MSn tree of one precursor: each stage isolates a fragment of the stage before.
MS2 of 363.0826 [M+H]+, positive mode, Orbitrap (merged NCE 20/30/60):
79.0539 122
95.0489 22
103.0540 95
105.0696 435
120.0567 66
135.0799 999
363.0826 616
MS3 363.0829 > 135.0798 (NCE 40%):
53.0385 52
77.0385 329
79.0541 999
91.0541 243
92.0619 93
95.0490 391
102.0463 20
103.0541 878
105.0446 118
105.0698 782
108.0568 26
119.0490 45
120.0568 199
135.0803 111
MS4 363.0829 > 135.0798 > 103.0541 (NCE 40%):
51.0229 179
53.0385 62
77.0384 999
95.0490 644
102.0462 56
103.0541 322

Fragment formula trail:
C17H19N2O3S2+ -(C8H8N2O2S2)-> C9H11O+ -(CH4O)-> C8H7+
{"formula": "C17H18N2O3S2", "smiles": "COc1ccc(CCNc2nc3c(S(C)(=O)=O)cccc3s2)cc1"}
